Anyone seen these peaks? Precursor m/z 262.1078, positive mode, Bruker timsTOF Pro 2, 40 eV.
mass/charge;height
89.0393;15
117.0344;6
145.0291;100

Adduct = [M+H]+
Neutral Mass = 261.1001
Candidate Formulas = C14H15NO4 (+1.6 ppm), C7H12F5N5 (-2.9 ppm), C9H15F4NO3 (+6.6 ppm); 17 CHNOPSFCl formulas within 10 ppm
Formula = C14H15NO4
Fragments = 145.0291 C9H5O2+; 117.0344 C8H5O+; 89.0393 C7H5+
Name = 4-[(1-benzofuran-3-yl)formamido]pentanoic acid
Smiles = CC(CCC(=O)O)NC(=O)c1coc2ccccc12
